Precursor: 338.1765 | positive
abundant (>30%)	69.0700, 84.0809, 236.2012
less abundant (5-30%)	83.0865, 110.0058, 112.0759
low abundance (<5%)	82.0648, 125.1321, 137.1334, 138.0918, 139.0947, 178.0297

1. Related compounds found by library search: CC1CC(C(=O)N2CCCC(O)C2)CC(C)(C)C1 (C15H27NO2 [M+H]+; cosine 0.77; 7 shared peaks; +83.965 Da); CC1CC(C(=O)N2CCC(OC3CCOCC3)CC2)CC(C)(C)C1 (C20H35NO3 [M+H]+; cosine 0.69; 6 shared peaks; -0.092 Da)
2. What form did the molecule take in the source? [M+Na]+
3. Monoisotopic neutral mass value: 315.1868
4. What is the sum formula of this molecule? C16H29NO3S
5. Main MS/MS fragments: 236.2012 C15H26NO+; 112.0759 C6H10NO+; 84.0809 C5H10N+; 83.0865 C6H11+; 69.0700 C5H9+
6. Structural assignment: CC1CC(C(=O)N2CCCC2CS(C)(=O)=O)CC(C)(C)C1
7. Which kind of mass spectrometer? Bruker timsTOF Pro 2
8. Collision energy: 60 eV
9. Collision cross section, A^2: 186.5
